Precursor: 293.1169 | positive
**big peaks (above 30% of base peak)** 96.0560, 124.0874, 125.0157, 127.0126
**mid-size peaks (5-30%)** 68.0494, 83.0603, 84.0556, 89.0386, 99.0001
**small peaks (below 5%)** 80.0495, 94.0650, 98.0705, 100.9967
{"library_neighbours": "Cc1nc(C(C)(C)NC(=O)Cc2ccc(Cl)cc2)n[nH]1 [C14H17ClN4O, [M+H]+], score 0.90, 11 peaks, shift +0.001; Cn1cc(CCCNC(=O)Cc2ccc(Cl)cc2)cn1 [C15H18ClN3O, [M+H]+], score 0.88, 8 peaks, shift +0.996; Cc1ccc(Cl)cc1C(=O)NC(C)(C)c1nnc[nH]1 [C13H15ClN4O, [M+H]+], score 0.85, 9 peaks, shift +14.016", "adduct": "[M+H]+", "candidate_formulas": "C11H17F5O3 (-0.6 ppm), C14H17ClN4O (+1.8 ppm), C11H18ClFN4O2 (-2.1 ppm), C16H17FO4 (-5.0 ppm), C9H14F6N4 (-9.0 ppm); 41 CHNOPSFCl formulas within 10 ppm", "formula": "C14H17ClN4O", "diagnostic_ions": "125.0157 = chlorobenzyl", "name": "2-(3-chlorophenyl)-N-[1-(3-methyl-1H-1,2,4-triazol-5-yl)propyl]acetamide", "smiles": "CCC(NC(=O)Cc1cccc(Cl)c1)c1nc(C)n[nH]1", "instrument": "Bruker timsTOF Pro 2", "collision_energy": "60 eV", "ccs": "170.6"}
